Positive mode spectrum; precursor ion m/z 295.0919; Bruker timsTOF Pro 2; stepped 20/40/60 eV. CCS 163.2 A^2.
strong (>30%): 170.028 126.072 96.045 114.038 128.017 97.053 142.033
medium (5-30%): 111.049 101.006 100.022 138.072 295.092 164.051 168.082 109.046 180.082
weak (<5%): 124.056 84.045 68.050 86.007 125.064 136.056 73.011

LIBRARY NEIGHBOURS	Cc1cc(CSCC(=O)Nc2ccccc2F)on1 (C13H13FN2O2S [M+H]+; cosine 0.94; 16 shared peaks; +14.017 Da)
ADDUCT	[M+H]+
CANDIDATE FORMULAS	C9H18F4N2S2 (-0.4 ppm), C14H12F6 (+1.0 ppm), C14H15FN2O2S (+2.7 ppm), C12H20FO3PS (-2.9 ppm), C8H18Cl2F2N4O (+7.0 ppm); 49 CHNOPSFCl formulas within 10 ppm
FORMULA	C14H15FN2O2S
FRAGMENTS	170.028 C7H8NO2S+, 168.082 C9H11FNO+, 164.051 C9H7FNO+, 138.072 C8H9FN+, 126.072 C7H9FN+, 124.056 C7H7FN+, 109.046 C7H6F+, 97.053 C5H7NO+
SMILES	Cc1cc(CSCC(=O)Nc2ccc(C)c(F)c2)on1
